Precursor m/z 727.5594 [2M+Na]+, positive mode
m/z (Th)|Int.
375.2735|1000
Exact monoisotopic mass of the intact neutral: 352.2838. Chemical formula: C19H36N4O2. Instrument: Bruker timsTOF Pro 2. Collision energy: 20/40/60 eV combined. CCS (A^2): 289.0.
